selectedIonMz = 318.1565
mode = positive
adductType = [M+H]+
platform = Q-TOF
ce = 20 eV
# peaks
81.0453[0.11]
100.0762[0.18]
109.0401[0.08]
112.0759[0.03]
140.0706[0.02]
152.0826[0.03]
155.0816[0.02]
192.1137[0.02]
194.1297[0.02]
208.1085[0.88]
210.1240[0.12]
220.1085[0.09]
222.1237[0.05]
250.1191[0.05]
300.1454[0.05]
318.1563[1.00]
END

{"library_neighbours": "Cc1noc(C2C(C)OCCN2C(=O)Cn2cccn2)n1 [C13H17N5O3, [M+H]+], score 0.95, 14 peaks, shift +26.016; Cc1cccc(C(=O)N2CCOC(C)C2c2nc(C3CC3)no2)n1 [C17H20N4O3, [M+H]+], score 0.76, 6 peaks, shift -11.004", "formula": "C15H19N5O3", "fragments": "300.1454 C15H18N5O2+, 250.1191 C12H16N3O3+, 220.1085 C11H14N3O2+, 210.1240 C10H16N3O2+, 208.1085 C10H14N3O2+, 109.0401 C5H5N2O+, 100.0762 C5H10NO+, 81.0453 C4H5N2+", "neutral_losses": "H2O (water) to 300.1454", "diagnostic_ions": "100.0762 = methylene-morpholinium", "smiles": "CC1OCCN(C(=O)Cn2cccn2)C1c1nc(C2CC2)no1"}
